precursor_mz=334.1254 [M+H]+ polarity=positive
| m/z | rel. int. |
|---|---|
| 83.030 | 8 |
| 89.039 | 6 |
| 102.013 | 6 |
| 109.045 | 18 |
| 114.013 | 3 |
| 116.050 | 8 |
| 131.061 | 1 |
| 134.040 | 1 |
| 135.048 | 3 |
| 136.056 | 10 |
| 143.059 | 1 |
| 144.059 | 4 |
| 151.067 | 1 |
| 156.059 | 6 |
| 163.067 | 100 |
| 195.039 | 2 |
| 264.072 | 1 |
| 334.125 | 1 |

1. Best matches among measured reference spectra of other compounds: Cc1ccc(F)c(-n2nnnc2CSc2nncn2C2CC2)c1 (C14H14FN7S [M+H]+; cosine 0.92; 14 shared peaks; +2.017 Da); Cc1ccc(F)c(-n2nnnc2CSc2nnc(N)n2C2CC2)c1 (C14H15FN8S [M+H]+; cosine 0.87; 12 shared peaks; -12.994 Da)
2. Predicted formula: C14H16FN7S
3. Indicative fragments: 109.045 = fluorobenzyl
4. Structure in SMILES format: Cc1ccc(F)c(-n2nnnc2CSc2nncn2C(C)C)c1
5. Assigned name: 1-(2-fluoro-5-methylphenyl)-5-({[4-(propan-2-yl)-4H-1,2,4-triazol-3-yl]sulfanyl}methyl)-1H-1,2,3,4-tetrazole
6. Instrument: Bruker timsTOF Pro 2
7. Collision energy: stepped 20/40/60 eV
8. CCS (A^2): 179.1
